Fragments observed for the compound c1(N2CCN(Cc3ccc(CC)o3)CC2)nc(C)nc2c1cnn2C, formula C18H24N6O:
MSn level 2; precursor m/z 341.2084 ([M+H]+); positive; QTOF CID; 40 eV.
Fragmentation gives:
+++ (above 30% of base peak)	109.065 177.102
++ (5-30%)	190.109 341.209 176.093 149.082 231.135 148.074 136.075 204.125 232.142
+ (below 5%)	233.150 205.131 94.041 162.091 164.093 79.054
Ion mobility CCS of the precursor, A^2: 189.6
